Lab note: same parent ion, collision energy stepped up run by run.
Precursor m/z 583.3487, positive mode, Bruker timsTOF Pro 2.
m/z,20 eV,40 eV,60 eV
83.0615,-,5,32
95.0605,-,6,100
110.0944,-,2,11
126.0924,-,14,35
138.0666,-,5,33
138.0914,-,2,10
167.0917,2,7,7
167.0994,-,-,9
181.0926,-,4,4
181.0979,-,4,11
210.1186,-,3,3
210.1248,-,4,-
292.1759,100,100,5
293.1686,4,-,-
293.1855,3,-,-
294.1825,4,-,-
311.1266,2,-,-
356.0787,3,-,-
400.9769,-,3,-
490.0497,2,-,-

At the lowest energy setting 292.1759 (C14H22N5O2+) is the base peak; at the highest, 95.0605 (C5H7N2+) is.
adduct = [2M+H]+
fragments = 292.1759 C14H22N5O2+; 110.0944 C7H12N+; 95.0605 C5H7N2+
formula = C14H21N5O2
smiles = CCc1noc(CC)c1CNC(=O)NCc1cnn(C)c1
